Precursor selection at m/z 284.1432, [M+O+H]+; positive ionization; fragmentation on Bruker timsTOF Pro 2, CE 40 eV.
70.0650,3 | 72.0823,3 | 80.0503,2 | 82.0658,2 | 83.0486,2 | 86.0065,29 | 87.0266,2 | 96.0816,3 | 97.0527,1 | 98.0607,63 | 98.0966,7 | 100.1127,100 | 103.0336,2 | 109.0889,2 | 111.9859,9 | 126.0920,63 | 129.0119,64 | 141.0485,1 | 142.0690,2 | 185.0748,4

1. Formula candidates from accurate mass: C13H21N3OS (+1.8 ppm), C12H23ClFNO2 (+3.3 ppm), C15H19F2NO (-9.2 ppm); 13 CHNOPSFCl formulas within 10 ppm
2. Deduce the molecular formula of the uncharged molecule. C13H21N3OS
3. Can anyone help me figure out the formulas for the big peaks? 126.0920 C7H12NO+, 100.1127 C6H14N+, 98.0966 C6H12N+, 98.0607 C5H8NO+, 72.0823 C4H10N+
4. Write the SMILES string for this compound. C=C(C)CN(CC)C(=O)Nc1sc(CC)nc1C
